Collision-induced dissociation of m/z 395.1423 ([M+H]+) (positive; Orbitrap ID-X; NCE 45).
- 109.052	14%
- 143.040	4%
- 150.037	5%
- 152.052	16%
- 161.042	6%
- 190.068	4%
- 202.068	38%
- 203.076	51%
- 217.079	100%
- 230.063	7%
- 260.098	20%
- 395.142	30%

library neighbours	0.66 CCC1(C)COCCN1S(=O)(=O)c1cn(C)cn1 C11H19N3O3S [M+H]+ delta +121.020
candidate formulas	C22H22N2O3S (-0.2 ppm), C14H30Cl2FN2O3P (-1.2 ppm), C22H19F5O (-1.5 ppm), C10H22F3N6O5P (+2.2 ppm), C13H28ClFN2O6S (+2.4 ppm); 74 CHNOPSFCl formulas within 5 ppm
formula	C22H22N2O3S
precursor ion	C22H23N2O3S+
rdbe	13
smiles	CC(=O)c1ccc(OCC(=O)NCc2sc(-c3ccccc3C)nc2C)cc1
